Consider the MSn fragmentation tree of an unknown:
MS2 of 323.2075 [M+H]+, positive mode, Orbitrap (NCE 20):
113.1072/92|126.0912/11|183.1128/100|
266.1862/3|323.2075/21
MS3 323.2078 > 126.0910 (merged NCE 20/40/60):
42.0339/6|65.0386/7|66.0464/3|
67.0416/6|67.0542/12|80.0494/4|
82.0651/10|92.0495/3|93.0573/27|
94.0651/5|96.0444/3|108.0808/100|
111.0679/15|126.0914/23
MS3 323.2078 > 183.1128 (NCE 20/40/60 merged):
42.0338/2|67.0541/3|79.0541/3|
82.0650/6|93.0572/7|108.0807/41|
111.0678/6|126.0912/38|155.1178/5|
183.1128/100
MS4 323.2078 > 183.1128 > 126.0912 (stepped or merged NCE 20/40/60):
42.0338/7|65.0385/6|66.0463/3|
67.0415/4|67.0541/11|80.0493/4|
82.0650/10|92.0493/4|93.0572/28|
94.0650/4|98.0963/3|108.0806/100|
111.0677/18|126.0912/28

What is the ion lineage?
C16H27N4O3+ -(C9H15N3O2)-> C7H12NO+
C16H27N4O3+ -(C7H12N2O)-> C9H15N2O2+ -(C2H3NO)-> C7H12NO+
- What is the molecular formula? C16H26N4O3
- Inferred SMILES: C1(NCc2nc(CCC(C)C)no2)C(=O)NCC12CCOCC2
